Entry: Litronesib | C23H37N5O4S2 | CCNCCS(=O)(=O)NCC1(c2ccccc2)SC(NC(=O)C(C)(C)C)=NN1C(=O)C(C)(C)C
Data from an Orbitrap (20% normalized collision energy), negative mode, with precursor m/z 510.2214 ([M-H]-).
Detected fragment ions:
136.0436:13 [C4H10NO2S-]
224.1397:86 [C11H18N3O2-]
235.1115:12
274.1009:5
285.0726:16 [C12H17N2O2S2-]
510.2190:100 [C23H36N5O4S2-]
